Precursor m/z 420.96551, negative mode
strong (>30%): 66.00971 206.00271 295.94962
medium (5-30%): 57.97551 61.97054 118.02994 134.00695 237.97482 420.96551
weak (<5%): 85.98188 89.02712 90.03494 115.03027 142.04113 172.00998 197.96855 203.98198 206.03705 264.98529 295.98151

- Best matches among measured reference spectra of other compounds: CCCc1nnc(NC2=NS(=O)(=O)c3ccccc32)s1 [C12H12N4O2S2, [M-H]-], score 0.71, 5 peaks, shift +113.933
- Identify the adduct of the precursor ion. [M-H]-
- Molecular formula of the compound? C16H11ClN4O2S3
- State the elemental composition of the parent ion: C16H10ClN4O2S3-
- Which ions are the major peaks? 295.94962 C9H4N4O2S3-, 203.98198 C9H4N2S2-, 61.97054 NOS-
- Best-matching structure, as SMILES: s1c(NC2=NS(=O)(=O)c3ccccc32)nnc1SCc1ccccc1Cl
- Instrument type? Orbitrap ID-X, MSn scans merged into one pseudo-MS2
- CE: merged NCE 20/30/40/60
